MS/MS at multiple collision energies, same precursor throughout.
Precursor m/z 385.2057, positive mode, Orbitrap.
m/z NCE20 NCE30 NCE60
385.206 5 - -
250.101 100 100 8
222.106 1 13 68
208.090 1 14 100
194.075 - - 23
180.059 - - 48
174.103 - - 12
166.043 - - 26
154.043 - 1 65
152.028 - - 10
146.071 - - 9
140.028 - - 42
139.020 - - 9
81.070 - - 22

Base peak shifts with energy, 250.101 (C12H16N3OS+) first, then 208.090 (C10H14N3S+) at the top of the ramp.
Which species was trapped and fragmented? [M+H]+
Top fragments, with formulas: 250.101 C12H16N3OS+, 222.106 C11H16N3S+, 208.090 C10H14N3S+, 194.075 C9H12N3S+, 180.059 C8H10N3S+, 174.103 C10H12N3+, 166.043 C7H8N3S+, 154.043 C6H8N3S+
Molecular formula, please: C21H28N4OS
In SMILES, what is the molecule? CCc1cccc(C)c1NC(=O)CSc1nccnc1N1CCCC(C)C1
